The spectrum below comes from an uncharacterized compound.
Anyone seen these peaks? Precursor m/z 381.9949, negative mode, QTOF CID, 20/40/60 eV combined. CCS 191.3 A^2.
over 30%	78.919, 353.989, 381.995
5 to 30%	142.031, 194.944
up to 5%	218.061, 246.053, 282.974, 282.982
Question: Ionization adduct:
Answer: [M-H]-
Question: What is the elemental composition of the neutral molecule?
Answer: C16H10BrN5O2
Question: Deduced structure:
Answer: O=C(Nc1cccc(-c2nnn[nH]2)c1)c1cc2cc(Br)ccc2o1
